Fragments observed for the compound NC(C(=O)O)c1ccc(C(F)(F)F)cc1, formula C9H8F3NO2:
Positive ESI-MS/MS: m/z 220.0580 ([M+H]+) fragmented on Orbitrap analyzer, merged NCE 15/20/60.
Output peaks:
127.035 ... 100% = C7H5F2+, 174.053 ... 76% = C8H7F3N+, 175.037 ... 11% = C8H6F3O+, 203.032 ... 36% = C9H6F3O2+, 220.059 ... 15% = C9H9F3NO2+
